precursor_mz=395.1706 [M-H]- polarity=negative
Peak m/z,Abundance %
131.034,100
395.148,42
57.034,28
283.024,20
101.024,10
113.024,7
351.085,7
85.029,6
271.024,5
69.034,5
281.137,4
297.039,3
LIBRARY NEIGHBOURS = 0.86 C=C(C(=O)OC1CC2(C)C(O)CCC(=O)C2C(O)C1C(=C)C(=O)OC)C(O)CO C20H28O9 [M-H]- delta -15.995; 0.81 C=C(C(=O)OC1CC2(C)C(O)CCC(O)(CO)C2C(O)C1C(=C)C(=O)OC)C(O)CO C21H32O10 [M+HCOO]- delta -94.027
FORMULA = C20H28O8
CLASS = Lipids and lipid-like molecules > Prenol lipids > Sesquiterpenoids
SMILES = C=CC1(C)CC(OC(=O)C(=C)C(O)CO)C(C(=C)C(=O)O)C(O)C1C(=C)CO
INSTRUMENT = Orbitrap ID-X
COLLISION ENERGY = NCE 20/45/60 merged
